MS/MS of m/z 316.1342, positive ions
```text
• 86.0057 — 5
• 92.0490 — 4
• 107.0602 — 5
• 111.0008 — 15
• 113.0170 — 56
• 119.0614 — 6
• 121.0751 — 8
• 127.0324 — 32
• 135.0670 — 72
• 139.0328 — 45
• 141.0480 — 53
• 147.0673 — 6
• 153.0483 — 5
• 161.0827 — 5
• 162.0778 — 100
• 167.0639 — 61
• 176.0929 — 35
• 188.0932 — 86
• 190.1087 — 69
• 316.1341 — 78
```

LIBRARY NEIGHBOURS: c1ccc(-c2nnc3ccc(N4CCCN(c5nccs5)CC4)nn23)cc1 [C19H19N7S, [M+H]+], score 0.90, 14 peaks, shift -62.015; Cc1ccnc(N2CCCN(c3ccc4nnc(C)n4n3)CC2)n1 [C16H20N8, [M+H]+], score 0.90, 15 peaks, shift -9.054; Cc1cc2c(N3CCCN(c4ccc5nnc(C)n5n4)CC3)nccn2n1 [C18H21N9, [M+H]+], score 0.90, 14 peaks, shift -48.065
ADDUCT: [M+H]+
FORMULA: C14H17N7S
SMILES: Cc1nnc2ccc(N3CCCN(c4nccs4)CC3)nn12
INSTRUMENT: Bruker timsTOF Pro 2
COLLISION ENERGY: 40 eV
CCS: 164.5
